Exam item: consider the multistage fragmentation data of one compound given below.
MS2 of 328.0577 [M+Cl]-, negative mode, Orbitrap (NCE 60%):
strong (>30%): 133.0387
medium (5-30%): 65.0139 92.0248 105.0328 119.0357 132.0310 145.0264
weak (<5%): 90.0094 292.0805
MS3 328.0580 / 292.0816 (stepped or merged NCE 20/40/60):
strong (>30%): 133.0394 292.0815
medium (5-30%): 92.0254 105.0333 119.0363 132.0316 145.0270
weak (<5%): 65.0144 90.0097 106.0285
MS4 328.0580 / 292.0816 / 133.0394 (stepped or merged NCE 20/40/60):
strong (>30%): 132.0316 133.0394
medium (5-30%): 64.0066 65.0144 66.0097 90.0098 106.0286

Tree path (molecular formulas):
C13H10ClF3N5-, minus ClH gives C13H9F3N5-, minus C8H6F3 gives C5H3N5-
1. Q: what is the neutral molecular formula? C13H10F3N5
2. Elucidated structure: FC(F)(F)c1cccc(CNc2ncnc3[nH]ncc23)c1
